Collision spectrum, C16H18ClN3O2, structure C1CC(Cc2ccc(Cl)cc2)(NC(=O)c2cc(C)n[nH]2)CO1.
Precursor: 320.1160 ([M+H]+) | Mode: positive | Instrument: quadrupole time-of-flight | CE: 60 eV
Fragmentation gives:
89.0395|0.12
90.0468|0.04
99.0008|0.07
109.0407|0.67
115.0549|0.04
125.0162|1.00
141.0709|0.09
142.0780|0.08
CCS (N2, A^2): 172.3
